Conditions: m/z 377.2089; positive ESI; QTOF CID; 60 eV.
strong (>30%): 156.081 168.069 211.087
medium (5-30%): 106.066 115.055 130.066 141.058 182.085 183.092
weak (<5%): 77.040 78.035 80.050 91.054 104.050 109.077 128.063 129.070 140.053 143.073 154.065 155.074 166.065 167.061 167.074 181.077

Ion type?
[M+H]+
From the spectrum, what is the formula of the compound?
C21H24N6O
Report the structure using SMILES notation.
O=C(c1ccc(N(C)c2ccccc2)nc1)N1CC(N)C(c2nccn2C)C1
